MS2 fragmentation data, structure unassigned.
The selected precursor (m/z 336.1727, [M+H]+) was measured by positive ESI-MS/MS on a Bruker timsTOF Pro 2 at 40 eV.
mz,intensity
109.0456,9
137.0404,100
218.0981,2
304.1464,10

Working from [M+H]+: M = 336.1727 - 1.0073 = 335.1654 Da.
Of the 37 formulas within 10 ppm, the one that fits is C17H22FN3O3 (+2.7 ppm, RDBE 8).
So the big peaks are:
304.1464 C16H19FN3O2+, loss of methanol (CH4O)
137.0404 C8H6FO+, loss of C9H17N3O2
109.0456 C7H6F+, loss of C10H17N3O3; fluorobenzyl
Fragment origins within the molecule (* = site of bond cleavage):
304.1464 *CCN1C(=O)NC2CN(C(=O)c3cc(C)ccc3F)CCC21
137.0404 *C(=O)c1cc(C)ccc1F
109.0456 *c1cc(C)ccc1F
This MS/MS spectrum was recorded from C1C2NC(=O)N(CCOC)C2CCN1C(=O)c1cc(C)ccc1F, which has the formula C17H22FN3O3.
